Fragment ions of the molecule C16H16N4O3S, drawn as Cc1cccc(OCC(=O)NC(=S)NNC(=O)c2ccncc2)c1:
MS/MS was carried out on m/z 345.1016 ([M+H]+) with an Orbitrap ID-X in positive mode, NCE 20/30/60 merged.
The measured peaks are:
79.0413 (44), 94.0523 (4), 105.0445 (39), 107.0364 (2), 111.0312 (4), 121.0394 (17), 122.0473 (30), 138.0662 (10), 165.0119 (12), 166.0864 (2), 180.0227 (100), 345.1019 (12)
